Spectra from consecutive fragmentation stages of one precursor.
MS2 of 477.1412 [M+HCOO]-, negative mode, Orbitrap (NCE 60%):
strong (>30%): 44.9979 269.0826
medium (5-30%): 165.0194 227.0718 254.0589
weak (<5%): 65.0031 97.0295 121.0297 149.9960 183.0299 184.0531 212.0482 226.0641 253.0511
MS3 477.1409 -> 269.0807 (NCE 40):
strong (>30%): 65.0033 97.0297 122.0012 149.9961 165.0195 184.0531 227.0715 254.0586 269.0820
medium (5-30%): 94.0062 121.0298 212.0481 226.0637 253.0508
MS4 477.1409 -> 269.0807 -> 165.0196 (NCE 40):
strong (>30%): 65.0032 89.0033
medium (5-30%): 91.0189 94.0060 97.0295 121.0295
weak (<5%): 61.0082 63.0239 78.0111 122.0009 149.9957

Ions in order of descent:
C23H25O11- -(C7H12O7)-> C16H13O4- -(C8H8)-> C8H5O4-
Formula	C22H24O9
Smiles	COc1cc(OC2OC(CO)C(O)C(O)C2O)cc2c1C(=O)CC(c1ccccc1)O2
Name	5-MethoxyPinocembroside
